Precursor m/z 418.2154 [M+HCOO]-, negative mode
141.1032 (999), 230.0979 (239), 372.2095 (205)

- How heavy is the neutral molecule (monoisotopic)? 373.2166
- Formula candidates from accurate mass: C23H32ClNO (-0.1 ppm), C12H31N5O8 (-0.2 ppm), C21H28FN3O2 (+1.7 ppm); 45 CHNOPSFCl formulas within 10 ppm
- Formula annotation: C21H28FN3O2
- SMILES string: CC(=O)NC1CCCN(C(=O)CN2CC3(CCCC3)c3c(F)cccc32)C1
- MS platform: Bruker timsTOF Pro 2
- Energy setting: 40 eV
- Collision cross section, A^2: 199.0
